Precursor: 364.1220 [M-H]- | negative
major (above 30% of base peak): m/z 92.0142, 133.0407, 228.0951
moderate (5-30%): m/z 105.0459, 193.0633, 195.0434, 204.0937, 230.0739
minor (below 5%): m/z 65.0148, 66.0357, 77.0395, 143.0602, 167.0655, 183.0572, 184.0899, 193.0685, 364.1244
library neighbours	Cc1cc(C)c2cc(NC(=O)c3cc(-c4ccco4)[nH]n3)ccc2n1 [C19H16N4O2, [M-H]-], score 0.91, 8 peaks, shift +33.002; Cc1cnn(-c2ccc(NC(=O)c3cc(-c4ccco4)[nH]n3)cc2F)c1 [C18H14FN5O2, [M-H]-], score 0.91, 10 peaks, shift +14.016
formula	C19H16FN5O2
smiles	c1(C)cc(C)n(-c2ccc(NC(=O)c3cc(-c4ccco4)[nH]n3)cc2F)n1
instrument	Bruker timsTOF Pro 2
collision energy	40 eV
ccs	197.0
